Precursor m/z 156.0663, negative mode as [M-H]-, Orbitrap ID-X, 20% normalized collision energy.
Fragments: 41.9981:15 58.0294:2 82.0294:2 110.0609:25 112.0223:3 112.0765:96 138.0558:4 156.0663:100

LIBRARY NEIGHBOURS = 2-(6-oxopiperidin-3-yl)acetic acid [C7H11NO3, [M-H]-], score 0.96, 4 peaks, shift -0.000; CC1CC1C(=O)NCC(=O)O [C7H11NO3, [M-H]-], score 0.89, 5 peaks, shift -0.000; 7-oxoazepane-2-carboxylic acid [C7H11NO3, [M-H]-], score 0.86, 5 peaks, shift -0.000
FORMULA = C7H11NO3
DIAGNOSTIC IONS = 41.9981 = cyanate
SMILES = C(CC1CCC(=O)N1)C(=O)O
